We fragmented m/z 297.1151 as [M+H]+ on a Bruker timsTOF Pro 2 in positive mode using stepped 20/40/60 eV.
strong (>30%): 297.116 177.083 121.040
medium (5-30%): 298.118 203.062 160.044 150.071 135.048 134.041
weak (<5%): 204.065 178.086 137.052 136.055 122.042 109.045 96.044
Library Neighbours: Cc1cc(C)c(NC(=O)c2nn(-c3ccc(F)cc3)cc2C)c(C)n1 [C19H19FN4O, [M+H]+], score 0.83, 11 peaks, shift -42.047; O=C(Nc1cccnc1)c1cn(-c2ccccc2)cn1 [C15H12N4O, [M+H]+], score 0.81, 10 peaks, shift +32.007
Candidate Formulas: C16H13FN4O (+1.6 ppm), C9H21N4O3PS (+2.1 ppm), C9H10F2N10 (+6.8 ppm), C9H18FN4O4P (+9.6 ppm); 35 CHNOPSFCl formulas within 10 ppm
Formula: C16H13FN4O
Fragments: 203.062 C11H8FN2O+; 177.083 C10H10FN2+; 160.044 C9H5FN2+; 121.040 C6H5N2O+; 109.045 C7H6F+
Groups: amide; benzene ring; pyridine; pyrazole; aryl fluoride
Smiles: Cc1cc(C(=O)Nc2cccnc2)nn1-c1ccc(F)cc1
Name: 1-(4-fluorophenyl)-5-methyl-N-(pyridin-3-yl)-1H-pyrazole-3-carboxamide
